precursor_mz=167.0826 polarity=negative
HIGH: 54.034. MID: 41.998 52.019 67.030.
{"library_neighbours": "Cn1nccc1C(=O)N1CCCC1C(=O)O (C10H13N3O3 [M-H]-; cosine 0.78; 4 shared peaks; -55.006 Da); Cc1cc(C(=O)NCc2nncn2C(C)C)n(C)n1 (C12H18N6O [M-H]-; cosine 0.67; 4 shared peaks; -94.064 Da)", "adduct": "[M-H]-", "formula": "C8H12N2O2", "precursor_ion": "C8H11N2O2-", "fragments": "67.030 C3H3N2-", "groups": "carboxylic acid; pyrazole", "smiles": "CC(C)c1cc(C(=O)O)n(C)n1", "instrument": "Orbitrap ID-X", "collision_energy": "NCE 60%"}
